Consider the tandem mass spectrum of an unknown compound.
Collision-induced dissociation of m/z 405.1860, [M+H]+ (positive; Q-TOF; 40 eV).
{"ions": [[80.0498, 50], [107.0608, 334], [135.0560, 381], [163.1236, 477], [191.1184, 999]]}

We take [M+H]+, so the intact neutral weighs 405.1860 - 1.0073 = 404.1787 Da.
Mass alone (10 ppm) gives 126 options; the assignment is C21H26ClFN4O, error +2.0 ppm, RDBE 10.
Fragment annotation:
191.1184 C11H15N2O+, loss of C10H12ClFN2
135.0560 C7H7N2O+, loss of C14H20ClFN2
107.0608 C6H7N2+, loss of C15H20ClFN2O
80.0498 C5H6N+, loss of C16H21ClFN3O
Product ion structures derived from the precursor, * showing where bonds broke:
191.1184 *C(=O)c1cnn(CC(C)C)c1C1CC1
135.0560 *C(=O)c1cnn(*)c1C1CC1
107.0608 *c1cnn(*)c1C1CC1
Confirmed: CC(C)Cn1ncc(C(=O)NC2CCN(c3ccc(Cl)c(F)c3)C2)c1C1CC1 (C21H26ClFN4O).
